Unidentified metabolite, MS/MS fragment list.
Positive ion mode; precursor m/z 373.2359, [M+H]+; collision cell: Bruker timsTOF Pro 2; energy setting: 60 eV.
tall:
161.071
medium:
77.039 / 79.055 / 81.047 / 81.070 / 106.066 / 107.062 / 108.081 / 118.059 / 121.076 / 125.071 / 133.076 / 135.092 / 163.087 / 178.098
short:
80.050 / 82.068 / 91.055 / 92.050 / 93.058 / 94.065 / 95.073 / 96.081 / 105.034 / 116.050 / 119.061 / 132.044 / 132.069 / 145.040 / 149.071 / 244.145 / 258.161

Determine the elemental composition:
C19H28N6O2
Substructures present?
amide, secondary amine, pyrazole
SMILES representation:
CCc1noc(C2CCC(NCC3CCn4ncc(C(N)=O)c4C3)CC2)n1
